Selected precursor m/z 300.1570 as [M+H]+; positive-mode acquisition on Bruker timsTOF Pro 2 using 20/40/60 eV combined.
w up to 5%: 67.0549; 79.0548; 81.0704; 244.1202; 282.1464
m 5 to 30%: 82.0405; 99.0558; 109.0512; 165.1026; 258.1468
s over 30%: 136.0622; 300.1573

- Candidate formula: C14H17N7O
- Identify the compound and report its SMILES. Cc1nnc(CC2CCC(Nc3nccn4cnnc34)C2)o1
- Substance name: N-[(1S,3R)-3-[(5-methyl-1,3,4-oxadiazol-2-yl)methyl]cyclopentyl]-[1,2,4]triazolo[4,3-a]pyrazin-8-amine
